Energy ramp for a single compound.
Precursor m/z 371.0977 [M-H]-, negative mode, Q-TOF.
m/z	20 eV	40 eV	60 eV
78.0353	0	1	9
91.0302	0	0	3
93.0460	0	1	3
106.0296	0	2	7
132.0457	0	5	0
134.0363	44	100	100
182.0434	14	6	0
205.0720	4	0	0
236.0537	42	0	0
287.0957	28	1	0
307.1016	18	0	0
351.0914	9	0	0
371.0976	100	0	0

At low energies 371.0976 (C15H14F3N4O4-) dominates the spectrum; 134.0363 (C6H4N3O-) does so at high energies.
Which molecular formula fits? C15H15F3N4O4
Compound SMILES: n1c2ccccn2c(=O)n1CCC(=O)N1CC(C(=O)O)C(C(F)(F)F)C1
